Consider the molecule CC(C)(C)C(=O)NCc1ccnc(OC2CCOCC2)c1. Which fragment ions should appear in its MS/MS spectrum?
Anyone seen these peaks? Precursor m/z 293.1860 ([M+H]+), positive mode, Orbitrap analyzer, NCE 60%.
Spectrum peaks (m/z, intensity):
m/z: 57.070; 108.044; 80.049; 125.071; 67.054; 43.018; 55.054; 149.071; 209.129; 41.039; 96.044; 123.092
Relative intensity: 100; 28; 25; 17; 13; 8; 7; 6; 6; 5; 3; 2
